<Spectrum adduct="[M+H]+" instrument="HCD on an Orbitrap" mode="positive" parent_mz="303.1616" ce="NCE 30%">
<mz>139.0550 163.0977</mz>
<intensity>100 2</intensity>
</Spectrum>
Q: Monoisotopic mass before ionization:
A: 302.1543
Q: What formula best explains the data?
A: C16H19FN4O
Q: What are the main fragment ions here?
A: 139.0550 C8H8FO+
Q: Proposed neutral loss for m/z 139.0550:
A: C8H12N4
Q: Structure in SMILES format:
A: COc1ccc(CN2CCN(c3ncccn3)CC2)cc1F
